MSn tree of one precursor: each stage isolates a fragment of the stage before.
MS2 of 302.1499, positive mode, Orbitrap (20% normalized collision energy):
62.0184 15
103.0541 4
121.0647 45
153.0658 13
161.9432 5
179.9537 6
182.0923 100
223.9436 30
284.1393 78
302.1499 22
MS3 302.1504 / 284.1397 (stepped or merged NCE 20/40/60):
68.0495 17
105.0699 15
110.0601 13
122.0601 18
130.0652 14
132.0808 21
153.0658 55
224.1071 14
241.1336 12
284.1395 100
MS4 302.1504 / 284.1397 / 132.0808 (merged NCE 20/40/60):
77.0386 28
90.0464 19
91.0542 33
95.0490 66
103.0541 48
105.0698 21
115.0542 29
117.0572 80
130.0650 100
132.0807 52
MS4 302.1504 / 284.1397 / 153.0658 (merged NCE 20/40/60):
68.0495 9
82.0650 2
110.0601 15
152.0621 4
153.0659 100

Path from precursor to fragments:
C16H20N3O3+, minus H2O gives C16H18N3O2+, minus C7H8N2O2 gives C9H10N+
C16H20N3O3+, minus H2O gives C16H18N3O2+, minus C9H9N gives C7H9N2O2+
1. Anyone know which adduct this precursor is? [M+H]+
2. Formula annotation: C16H19N3O3
3. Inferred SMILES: O=c1cc(C2CCN(CC(O)c3ccccc3)C2)[nH]c(=O)[nH]1
